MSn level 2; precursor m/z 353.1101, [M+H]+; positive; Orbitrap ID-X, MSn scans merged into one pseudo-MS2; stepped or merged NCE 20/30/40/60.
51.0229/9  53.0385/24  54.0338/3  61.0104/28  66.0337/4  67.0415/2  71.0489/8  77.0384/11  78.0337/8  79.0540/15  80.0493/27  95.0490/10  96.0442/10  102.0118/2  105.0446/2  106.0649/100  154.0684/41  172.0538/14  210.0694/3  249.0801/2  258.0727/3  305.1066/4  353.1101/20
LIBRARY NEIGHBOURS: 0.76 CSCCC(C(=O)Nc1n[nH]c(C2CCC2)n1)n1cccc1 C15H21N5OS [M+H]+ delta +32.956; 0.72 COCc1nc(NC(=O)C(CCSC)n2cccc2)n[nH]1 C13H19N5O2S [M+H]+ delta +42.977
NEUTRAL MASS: 352.1028
FORMULA: C15H20N4O2S2
PRECURSOR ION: C15H21N4O2S2+
SMILES: CSCCC(C(=O)Nc1nnc(C2CCCO2)s1)n1cccc1
